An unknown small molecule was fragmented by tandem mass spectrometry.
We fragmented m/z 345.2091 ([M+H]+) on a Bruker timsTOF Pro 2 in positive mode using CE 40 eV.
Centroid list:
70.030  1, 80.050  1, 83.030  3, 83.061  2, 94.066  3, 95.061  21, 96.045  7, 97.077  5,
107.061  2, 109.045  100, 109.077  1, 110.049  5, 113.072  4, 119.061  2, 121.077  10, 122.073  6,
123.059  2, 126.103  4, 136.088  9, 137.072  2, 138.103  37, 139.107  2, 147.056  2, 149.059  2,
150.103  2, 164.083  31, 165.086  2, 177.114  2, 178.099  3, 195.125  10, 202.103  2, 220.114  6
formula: C19H25FN4O
groups: lactam, secondary amine, benzene ring, pyrazole, aryl fluoride
smiles: CC(CCc1ccccc1F)NC1CC(=O)N(C)C1c1ccnn1C
name: (4R,5R)-4-{[4-(2-fluorophenyl)butan-2-yl]amino}-1-methyl-5-(1-methyl-1H-pyrazol-5-yl)pyrrolidin-2-one
